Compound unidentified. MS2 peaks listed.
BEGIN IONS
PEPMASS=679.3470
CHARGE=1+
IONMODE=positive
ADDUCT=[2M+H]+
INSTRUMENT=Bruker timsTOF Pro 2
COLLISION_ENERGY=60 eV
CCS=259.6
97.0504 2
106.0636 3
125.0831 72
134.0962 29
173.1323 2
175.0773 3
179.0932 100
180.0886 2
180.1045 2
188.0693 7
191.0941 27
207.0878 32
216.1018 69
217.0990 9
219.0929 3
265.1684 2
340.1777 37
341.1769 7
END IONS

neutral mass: 339.1695
precursor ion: C36H43N10O4+
fragments: 340.1777 C18H22N5O2+; 216.1018 C13H14NO2+; 207.0878 C9H11N4O2+; 179.0932 C8H11N4O+; 125.0831 C5H9N4+
formula: C18H21N5O2
smiles: CCc1cccc(N2CC(C(=O)N3CCCn4ncnc43)CC2=O)c1
name: 1-(3-ethylphenyl)-4-{4H,5H,6H,7H-[1,2,4]triazolo[1,5-a]pyrimidine-4-carbonyl}pyrrolidin-2-one
